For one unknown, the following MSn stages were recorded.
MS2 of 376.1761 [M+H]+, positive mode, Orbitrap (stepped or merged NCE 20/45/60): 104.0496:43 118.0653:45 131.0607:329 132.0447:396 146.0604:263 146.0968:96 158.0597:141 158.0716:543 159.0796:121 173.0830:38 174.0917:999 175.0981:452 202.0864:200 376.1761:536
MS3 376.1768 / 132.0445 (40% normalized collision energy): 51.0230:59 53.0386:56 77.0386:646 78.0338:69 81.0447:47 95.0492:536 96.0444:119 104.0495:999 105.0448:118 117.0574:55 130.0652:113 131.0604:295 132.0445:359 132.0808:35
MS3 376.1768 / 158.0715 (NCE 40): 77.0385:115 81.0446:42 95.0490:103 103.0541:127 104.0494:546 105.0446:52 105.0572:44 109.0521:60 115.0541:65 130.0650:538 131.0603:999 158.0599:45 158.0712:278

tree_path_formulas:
C21H22N5O2+, minus C13H16N4O gives C8H6NO+
C21H22N5O2+, minus C12H14N2O2 gives C9H8N3+
formula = C21H21N5O2
smiles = O=C(CCC1Cc2ccccc2NC1=O)NCc1ccc(-n2ccnc2)nc1
